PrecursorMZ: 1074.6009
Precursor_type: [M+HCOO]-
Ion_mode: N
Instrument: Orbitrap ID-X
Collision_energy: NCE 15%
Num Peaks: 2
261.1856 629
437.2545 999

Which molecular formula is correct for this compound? C56H87NO16
State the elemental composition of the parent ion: C57H88NO18-
Can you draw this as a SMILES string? COC1CC2CCC(C)C(O)(O2)C(=O)C(=O)N2CCCCC2C(=O)OC(C(C)CC2CCC(OC(=O)C(C)(CO)CO)C(OC)C2)CC(=O)C(C)C=C(C)C(O)C(OC)C(=O)C(C)CC(C)C=CC=CC=C1C
Assigned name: Temsirolimus
